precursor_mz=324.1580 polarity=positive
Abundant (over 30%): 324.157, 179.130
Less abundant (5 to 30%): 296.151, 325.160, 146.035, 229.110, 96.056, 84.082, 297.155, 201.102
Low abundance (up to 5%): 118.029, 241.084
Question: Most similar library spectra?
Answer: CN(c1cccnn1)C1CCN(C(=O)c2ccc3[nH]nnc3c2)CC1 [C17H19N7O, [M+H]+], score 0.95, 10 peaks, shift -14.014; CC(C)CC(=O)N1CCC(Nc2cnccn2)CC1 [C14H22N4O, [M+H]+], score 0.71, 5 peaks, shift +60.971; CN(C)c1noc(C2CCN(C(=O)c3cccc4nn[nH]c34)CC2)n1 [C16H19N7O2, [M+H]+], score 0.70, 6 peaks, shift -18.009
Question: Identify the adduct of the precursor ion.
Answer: [M+H]+
Question: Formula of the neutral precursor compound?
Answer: C16H17N7O
Question: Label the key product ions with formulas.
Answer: 229.110 C12H13N4O+; 179.130 C9H15N4+; 146.035 C7H4N3O+; 96.056 C4H6N3+; 84.082 C5H10N+
Question: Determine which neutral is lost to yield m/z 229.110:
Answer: C4H5N3
Question: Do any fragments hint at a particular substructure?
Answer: 84.082 = tetrahydropyridinium (piperidine type)
Question: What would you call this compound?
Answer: N-[1-(1H-1,2,3-benzotriazole-5-carbonyl)piperidin-4-yl]pyridazin-3-amine
Question: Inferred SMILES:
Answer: O=C(c1ccc2[nH]nnc2c1)N1CCC(Nc2cccnn2)CC1
Question: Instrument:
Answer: Bruker timsTOF Pro 2
Question: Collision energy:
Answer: 20 eV
